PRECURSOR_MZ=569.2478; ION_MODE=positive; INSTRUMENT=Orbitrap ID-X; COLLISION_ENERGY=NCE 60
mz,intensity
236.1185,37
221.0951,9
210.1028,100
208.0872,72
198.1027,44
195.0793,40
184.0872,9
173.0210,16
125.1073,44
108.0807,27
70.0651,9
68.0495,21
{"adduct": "[M+H]+", "neutral_mass": "568.2410", "formula": "C29H31F3N6O3", "smiles": "O=C(NCC(=O)N1CCC(NC2CCC(O)(c3ccc(-c4ncccn4)cn3)CC2)C1)c1cccc(C(F)(F)F)c1"}
